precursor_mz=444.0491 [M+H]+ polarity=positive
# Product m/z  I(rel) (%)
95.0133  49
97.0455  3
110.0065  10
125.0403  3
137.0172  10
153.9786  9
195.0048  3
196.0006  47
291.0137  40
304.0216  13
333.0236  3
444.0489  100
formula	C20H14FN3O4S2
fragments	195.0048 C8H7N2S2+, 125.0403 C7H6FO+, 97.0455 C6H6F+, 95.0133 C5H3O2+
smiles	O=C(COc1ccccc1F)Nc1nc(-c2cccs2)c(NC(=O)c2ccco2)s1
instrument	Bruker timsTOF Pro 2
collision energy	20/40/60 eV combined
ccs	203.4
